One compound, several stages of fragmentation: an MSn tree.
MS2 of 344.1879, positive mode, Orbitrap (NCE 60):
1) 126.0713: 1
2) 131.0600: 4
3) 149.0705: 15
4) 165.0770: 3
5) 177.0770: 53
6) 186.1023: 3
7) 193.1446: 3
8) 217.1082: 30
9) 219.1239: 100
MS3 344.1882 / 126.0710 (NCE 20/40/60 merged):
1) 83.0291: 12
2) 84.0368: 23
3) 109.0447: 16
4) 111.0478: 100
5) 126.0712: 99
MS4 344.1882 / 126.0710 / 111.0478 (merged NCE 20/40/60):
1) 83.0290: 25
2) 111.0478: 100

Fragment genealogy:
C18H23FN5O+, minus C11H14N4O gives C7H9FN+, minus CH3 gives C6H6FN+
ADDUCT: [M+H]+
FORMULA: C18H22FN5O
SMILES: Cc1ccc(NC(=O)Nc2c(C)nc(N3CCCC3)nc2C)cc1F
